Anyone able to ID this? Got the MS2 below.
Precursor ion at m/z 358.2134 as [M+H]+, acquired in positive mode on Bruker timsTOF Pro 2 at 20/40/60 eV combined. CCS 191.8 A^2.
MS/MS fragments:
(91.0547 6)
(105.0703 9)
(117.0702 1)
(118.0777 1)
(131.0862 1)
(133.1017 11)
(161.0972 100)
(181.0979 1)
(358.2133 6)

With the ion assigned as [M+H]+, the free molecule has mass 358.2134 - 1.0073 = 357.2061.
41 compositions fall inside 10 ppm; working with C20H27N3O3 (+2.5 ppm; RDBE 9).
So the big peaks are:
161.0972 C11H13O+, loss of C9H15N3O2
133.1017 C10H13+, loss of C10H15N3O3
Fragment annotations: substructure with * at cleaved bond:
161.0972 *C(=O)c1cccc(C(C)(C)C)c1
133.1017 *c1cccc(C(C)(C)C)c1
Output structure CC(C)(C)c1cccc(C(=O)NC2(c3nc(CC)no3)CCOCC2)c1, formula C20H27N3O3.
